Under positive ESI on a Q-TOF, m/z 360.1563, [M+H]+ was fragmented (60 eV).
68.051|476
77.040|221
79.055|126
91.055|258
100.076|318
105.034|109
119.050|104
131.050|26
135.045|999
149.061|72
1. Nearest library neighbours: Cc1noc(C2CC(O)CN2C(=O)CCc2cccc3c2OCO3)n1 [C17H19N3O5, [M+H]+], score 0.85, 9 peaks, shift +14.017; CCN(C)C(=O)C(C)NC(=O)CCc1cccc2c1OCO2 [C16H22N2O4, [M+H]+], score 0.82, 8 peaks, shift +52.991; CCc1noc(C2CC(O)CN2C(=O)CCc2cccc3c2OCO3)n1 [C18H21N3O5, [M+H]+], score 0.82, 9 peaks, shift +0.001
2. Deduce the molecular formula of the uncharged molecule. C18H21N3O5
3. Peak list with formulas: 135.045 C8H7O2+, 119.050 C8H7O+, 105.034 C7H5O+, 100.076 C5H10NO+, 91.055 C7H7+, 79.055 C6H7+, 77.040 C6H5+, 68.051 C4H6N+
4. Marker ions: 91.055 = benzyl/tropylium; 77.040 = phenyl
5. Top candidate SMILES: COC1CC(c2nc(C)no2)N(C(=O)CCc2cccc3c2OCO3)C1
6. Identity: 3-(1,3-dioxaindan-4-yl)-1-[(2R,4S)-4-methoxy-2-(3-methyl-1,2,4-oxadiazol-5-yl)pyrrolidin-1-yl]propan-1-one
